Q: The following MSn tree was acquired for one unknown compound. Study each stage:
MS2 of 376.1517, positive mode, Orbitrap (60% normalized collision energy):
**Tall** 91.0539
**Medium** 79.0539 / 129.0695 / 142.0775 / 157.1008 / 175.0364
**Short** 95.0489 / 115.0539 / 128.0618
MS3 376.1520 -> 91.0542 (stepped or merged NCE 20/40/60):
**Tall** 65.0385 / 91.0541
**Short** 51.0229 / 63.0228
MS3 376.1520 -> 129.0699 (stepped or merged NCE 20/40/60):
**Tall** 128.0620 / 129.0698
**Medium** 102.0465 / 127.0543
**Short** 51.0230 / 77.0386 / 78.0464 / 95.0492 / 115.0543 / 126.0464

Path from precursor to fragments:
C21H21F3NO2+ -(C14H14F3NO2)-> C7H7+
C21H21F3NO2+ -(C11H12F3NO2)-> C10H9+
{"adduct": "[M+H-H2O]+", "formula": "C21H22F3NO3", "smiles": "O=C(Cc1ccc(OC(F)(F)F)cc1)NC1CCC(O)(c2ccccc2)CC1"}
